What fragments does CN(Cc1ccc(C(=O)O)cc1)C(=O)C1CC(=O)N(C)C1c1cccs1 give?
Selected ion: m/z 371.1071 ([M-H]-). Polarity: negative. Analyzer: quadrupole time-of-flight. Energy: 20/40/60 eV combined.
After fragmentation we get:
123.0253 9
149.0070 19 C8H5OS-
163.0014 4
180.0487 8 C9H10NOS-
206.0280 7 C10H8NO2S-
236.1087 7
327.1171 47 C18H19N2O2S-
371.1063 100 C19H19N2O4S-
Ion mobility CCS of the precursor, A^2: 211.5
